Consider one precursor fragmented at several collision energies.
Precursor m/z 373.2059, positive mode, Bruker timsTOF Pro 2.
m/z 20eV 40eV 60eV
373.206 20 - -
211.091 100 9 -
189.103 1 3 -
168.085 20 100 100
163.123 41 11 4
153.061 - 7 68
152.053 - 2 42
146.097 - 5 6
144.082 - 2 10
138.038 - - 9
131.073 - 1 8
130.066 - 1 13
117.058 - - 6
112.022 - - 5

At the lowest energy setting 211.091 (C10H15N2OS+) is the base peak; at the highest, 168.085 (C9H14NS+) is.
adduct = [M+H]+
fragments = 211.091 C10H15N2OS+; 168.085 C9H14NS+; 163.123 C10H15N2+; 153.061 C8H11NS+; 152.053 C8H10NS+; 144.082 C10H10N+; 130.066 C9H8N+
formula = C20H28N4OS
smiles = CC(NC(=O)N1CCC(c2ccncc2)CC1)c1nc(C(C)(C)C)cs1
